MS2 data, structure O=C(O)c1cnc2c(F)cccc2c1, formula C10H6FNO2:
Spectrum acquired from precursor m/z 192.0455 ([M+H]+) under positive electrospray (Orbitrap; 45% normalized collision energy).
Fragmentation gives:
91.054 27
95.049 21
116.049 42
119.049 31
128.049 503 C9H6N+
144.044 27 C9H6NO+
146.040 373 C9H5FN+
148.055 403 C9H7FN+
164.050 999 C9H7FNO+
172.039 153 C10H6NO2+
192.045 683 C10H7FNO2+
